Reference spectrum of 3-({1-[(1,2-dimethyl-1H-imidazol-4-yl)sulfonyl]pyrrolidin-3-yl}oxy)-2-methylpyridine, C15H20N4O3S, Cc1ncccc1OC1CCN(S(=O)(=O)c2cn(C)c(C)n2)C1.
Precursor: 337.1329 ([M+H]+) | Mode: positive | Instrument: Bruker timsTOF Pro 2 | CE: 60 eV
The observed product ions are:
strong (>30%): 110.061
medium (5-30%): 82.066 95.061 159.024
weak (<5%): 80.051 94.030 97.075 101.017
